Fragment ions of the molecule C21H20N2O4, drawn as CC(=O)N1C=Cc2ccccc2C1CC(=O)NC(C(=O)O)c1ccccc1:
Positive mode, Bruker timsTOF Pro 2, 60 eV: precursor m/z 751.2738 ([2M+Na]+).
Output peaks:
130.0657 = 0.30 (C9H8N+) / 157.0261 = 0.02 (C8H6NaO2+) / 172.0764 = 0.25 (C11H10NO+) / 174.0533 = 0.03 (C8H9NNaO2+) / 198.0535 = 0.07 (C10H9NNaO2+) / 216.0634 = 0.05 (C10H11NNaO3+) / 253.0951 = 0.24 (C13H14N2NaO2+) / 254.0792 = 0.69 (C13H13NNaO3+) / 387.1326 = 1.00 (C21H20N2NaO4+)
CCS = 278.9
